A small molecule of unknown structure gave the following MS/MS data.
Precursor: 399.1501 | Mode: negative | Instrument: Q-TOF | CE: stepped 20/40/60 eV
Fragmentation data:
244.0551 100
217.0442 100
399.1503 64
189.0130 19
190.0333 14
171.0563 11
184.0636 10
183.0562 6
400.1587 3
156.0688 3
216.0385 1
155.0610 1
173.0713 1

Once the [M-H]- adduct is accounted for, M = 399.1501 + 1.0073 = 400.1574 Da.
Elemental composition C20H24N4O3S (+1.2 ppm, RDBE 11), picked from 129 formulas within 10 ppm.
Fragment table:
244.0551 C12H10N3OS-, loss of C8H13NO2
217.0442 C11H9N2OS-, loss of C9H14N2O2
Spectrum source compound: CC1(CNC(=O)Nc2nc(-c3ccc4c(c3)CCC(=O)N4)cs2)CCOCC1, C20H24N4O3S.
